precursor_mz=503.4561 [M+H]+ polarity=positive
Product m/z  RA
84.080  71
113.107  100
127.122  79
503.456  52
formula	C28H54N8
smiles	c1cc(CN2CCCNCCNCCCNCC2)ccc1CN1CCCNCCNCCCNCC1
name	Plerixafor
instrument	Orbitrap ID-X
collision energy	NCE 45
